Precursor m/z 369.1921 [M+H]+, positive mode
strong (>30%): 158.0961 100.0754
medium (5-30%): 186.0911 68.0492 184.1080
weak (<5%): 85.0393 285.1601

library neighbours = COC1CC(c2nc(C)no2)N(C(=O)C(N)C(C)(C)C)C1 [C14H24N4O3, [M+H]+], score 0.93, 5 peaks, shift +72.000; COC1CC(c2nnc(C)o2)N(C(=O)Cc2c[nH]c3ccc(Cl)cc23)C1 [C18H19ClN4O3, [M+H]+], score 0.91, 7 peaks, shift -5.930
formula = C20H24N4O3
fragments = 186.0911 C12H12NO+; 184.1080 C8H14N3O2+; 158.0961 C11H12N+; 100.0754 C5H10NO+; 85.0393 C3H5N2O+; 68.0492 C4H6N+
rdbe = 11
groups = amide; methoxy; benzene ring; indole; pyrrolidine
smiles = CCc1cccc2c(CC(=O)N3CC(OC)CC3c3nnc(C)o3)c[nH]c12
instrument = Orbitrap ID-X
collision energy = NCE 30
